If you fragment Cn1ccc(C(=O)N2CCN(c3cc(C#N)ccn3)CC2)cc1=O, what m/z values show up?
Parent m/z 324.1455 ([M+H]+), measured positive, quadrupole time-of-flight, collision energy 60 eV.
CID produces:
67.018 = 8 C4H3O+; 78.034 = 22 C5H4N+;
80.050 = 100 C5H6N+; 103.029 = 7 C6H3N2+;
108.045 = 16 C6H6NO+; 109.052 = 13;
110.061 = 3 C6H8NO+; 136.038 = 5 C7H6NO2+;
146.071 = 3 C8H8N3+
CCS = 169.9
